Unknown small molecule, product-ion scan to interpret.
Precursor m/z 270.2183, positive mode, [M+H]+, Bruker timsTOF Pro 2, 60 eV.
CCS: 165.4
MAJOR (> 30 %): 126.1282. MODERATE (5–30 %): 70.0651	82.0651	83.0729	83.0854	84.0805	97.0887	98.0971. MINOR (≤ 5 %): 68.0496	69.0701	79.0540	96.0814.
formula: C14H27N3O2
smiles: CCC1CCCN(CC(=O)N(CC)CC(=O)NC)C1
